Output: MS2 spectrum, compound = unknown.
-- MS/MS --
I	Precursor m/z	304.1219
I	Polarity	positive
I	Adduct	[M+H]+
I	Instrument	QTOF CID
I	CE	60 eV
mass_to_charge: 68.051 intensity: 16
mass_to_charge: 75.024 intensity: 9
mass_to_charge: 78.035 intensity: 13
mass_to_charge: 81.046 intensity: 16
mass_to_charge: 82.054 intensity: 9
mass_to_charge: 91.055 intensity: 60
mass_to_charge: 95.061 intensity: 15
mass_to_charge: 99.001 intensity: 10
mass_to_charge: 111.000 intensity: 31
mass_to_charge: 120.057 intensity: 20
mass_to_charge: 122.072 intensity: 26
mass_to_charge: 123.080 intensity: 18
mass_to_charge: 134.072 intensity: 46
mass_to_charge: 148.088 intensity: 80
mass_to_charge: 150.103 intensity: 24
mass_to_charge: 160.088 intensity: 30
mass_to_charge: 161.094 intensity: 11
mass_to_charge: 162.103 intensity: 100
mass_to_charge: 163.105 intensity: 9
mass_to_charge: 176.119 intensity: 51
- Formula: C16H18ClN3O
- Notes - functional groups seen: benzene ring, aryl chloride
- Deduced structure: Clc1ccccc1OCCn1nc(C2CC2)nc1C1CC1
